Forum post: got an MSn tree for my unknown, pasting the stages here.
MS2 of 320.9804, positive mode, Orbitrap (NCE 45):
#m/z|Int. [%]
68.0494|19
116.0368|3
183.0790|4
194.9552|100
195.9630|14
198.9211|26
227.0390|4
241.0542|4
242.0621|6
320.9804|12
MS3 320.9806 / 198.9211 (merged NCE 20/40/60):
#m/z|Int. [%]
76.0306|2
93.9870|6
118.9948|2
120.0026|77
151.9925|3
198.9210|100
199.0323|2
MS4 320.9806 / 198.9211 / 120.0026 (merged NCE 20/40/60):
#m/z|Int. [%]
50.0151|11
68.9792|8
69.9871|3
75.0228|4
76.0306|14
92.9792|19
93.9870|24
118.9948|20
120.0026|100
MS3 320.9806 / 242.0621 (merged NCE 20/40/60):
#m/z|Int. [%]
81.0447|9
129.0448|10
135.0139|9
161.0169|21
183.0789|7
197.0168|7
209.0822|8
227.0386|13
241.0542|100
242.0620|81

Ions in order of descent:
C12H10BrN4S+, minus Br gives C12H10N4S+
Which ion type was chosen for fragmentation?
[M+H]+
Molecular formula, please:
C12H9BrN4S
Which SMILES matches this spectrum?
Brc1ccc(-c2nn3c(C4CC4)nnc3s2)cc1
